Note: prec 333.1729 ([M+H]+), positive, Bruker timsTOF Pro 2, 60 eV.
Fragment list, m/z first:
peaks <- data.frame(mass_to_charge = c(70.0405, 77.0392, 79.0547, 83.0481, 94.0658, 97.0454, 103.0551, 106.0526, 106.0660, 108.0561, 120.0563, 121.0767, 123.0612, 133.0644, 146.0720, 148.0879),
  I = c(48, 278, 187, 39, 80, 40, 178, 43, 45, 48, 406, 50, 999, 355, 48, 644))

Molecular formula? C17H21FN4O2
Candidate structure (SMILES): Cc1ccc(F)c(CC(=O)NCC2CC(c3nnc[nH]3)CC2O)c1
